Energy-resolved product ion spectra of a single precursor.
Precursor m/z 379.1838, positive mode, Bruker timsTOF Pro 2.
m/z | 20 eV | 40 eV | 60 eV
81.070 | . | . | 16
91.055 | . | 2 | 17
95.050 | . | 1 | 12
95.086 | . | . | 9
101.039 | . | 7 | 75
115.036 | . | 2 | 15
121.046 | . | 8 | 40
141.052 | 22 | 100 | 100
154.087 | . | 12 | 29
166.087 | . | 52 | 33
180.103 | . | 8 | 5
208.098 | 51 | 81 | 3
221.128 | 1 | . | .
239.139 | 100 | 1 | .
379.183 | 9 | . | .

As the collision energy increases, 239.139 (C12H19N2O3+) gives way to 141.052 (C8H7F2+) as the dominant ion.
- Give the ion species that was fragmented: [M+H]+
- Identify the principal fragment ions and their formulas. 239.139 C12H19N2O3+; 208.098 C11H14NO3+; 141.052 C8H7F2+; 115.036 C6H5F2+; 81.070 C6H9+
- Which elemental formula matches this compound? C20H24F2N2O3
- Name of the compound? N-[1-(3,4-difluorophenyl)ethyl]-3-(1,3-dioxo-octahydro-1H-isoindol-2-yl)-N-methylpropanamide
- SMILES: C1CCC2C(=O)N(CCC(=O)N(C)C(C)c3ccc(F)c(F)c3)C(=O)C2C1
